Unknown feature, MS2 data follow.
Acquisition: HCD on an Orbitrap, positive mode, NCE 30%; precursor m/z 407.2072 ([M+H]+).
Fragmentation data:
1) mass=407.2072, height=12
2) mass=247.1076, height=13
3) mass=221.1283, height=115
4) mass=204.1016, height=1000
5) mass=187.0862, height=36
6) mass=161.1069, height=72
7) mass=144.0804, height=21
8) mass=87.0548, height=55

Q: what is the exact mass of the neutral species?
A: 406.2005
Q: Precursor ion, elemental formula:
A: C23H27N4O3+
Q: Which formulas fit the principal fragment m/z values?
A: 221.1283 C12H17N2O2+, 204.1016 C12H14NO2+, 187.0862 C11H11N2O+, 161.1069 C10H13N2+, 87.0548 C3H7N2O+
Q: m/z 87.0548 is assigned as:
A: C3H7N2O+
Q: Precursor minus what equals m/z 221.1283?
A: C11H10N2O
Q: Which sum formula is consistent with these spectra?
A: C23H26N4O3
Q: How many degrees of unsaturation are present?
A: 13
Q: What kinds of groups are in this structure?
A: lactam; urea; benzene ring; indole
Q: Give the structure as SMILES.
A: CCOc1ccc(N2CC(NC(=O)NCCn3ccc4ccccc43)CC2=O)cc1
